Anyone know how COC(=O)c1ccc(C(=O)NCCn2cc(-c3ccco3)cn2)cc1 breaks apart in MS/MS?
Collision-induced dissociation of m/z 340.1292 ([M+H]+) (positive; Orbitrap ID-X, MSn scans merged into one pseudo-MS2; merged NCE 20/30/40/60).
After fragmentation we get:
mz:206.0812 int:999 C11H12NO3+
mz:163.0389 int:713 C9H7O3+
mz:103.0177 int:262 C7H3O+
mz:75.0228 int:237 C6H3+
mz:135.0440 int:192 C8H7O2+
mz:119.0127 int:167 C7H3O2+
mz:163.0499 int:136
mz:120.0205 int:113 C7H4O2+
mz:340.1294 int:66 C18H18N3O4+
mz:95.0490 int:59 C6H7O+
mz:77.0385 int:45 C6H5+
mz:153.0545 int:45
mz:92.0256 int:36 C6H4O+
mz:93.0334 int:31 C6H5O+
mz:111.0439 int:30
mz:79.0541 int:26 C6H7+
